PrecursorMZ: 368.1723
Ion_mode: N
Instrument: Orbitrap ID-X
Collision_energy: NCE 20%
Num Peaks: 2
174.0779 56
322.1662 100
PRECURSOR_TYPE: [M+HCOO]-. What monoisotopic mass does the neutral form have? 323.1746. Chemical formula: C18H21N5O. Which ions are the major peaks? 322.1662 C18H20N5O-; 174.0779 C8H8N5-. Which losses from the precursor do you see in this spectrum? CH2O2 (formic acid from the adduct) to 322.1662. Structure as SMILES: Cc1ccc(-n2nnnc2NCC(O)c2cc(C)cc(C)c2)cc1.
